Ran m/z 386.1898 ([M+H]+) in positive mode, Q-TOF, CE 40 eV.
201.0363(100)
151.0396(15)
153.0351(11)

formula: C18H25F2N3O4
precursor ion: C18H26F2N3O4+
smiles: CN1CCN(C(=O)CCN(C)Cc2cc3c(cc2OC(F)F)OCO3)CC1
name: 3-({[6-(difluoromethoxy)-1,3-dioxaindan-5-yl]methyl}(methyl)amino)-1-(4-methylpiperazin-1-yl)propan-1-one
